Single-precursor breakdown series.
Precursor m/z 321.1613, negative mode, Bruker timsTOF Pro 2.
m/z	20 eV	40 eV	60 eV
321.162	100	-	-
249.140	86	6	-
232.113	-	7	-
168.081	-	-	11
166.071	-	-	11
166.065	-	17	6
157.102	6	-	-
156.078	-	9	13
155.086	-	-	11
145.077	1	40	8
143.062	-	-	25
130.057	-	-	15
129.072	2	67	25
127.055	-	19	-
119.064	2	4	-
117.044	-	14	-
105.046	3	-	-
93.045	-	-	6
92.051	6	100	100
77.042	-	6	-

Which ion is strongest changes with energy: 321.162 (C20H21N2O2-) at the low end, 92.051 (C6H6N-) at the high end.
adduct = [M-H]-
fragments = 249.140 C17H17N2-, 168.081 C12H10N-, 155.086 C12H11-, 145.077 C9H9N2-, 143.062 C9H7N2-, 129.072 C10H9-, 127.055 C10H7-, 117.044 C7H5N2-
formula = C20H22N2O2
smiles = O=C(O)c1cccnc1CN1CC(c2ccccc2)C2(CCC2)C1
